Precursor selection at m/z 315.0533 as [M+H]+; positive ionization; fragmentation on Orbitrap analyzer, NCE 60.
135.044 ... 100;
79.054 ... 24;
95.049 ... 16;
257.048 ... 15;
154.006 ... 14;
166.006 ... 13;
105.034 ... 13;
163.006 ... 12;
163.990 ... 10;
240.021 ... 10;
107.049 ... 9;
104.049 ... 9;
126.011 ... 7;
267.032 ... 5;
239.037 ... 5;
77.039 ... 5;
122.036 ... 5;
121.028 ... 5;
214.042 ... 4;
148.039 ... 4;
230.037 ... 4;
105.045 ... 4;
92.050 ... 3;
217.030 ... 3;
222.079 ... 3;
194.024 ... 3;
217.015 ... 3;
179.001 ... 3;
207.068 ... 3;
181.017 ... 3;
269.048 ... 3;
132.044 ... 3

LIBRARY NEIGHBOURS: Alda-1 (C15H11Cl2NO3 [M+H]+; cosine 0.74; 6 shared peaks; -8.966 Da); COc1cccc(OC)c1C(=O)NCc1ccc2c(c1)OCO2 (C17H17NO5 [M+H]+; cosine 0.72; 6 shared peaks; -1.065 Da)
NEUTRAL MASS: 314.0458
CANDIDATE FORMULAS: C16H11ClN2O3 (+0.6 ppm), C7H12F5N2O4P (+1.7 ppm), C11H14ClF3N2OS (-2.3 ppm), C11H12Cl2N6O (+3.4 ppm); 39 CHNOPSFCl formulas within 5 ppm
FORMULA: C16H11ClN2O3
FRAGMENTS: 257.048 C14H10ClN2O+, 135.044 C8H7O2+, 105.034 C7H5O+, 95.049 C6H7O+, 79.054 C6H7+
DIAGNOSTIC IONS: 77.039 = phenyl
SMILES: O=c1[nH]c(Cc2cccc3c2OCO3)nc2cc(Cl)ccc12
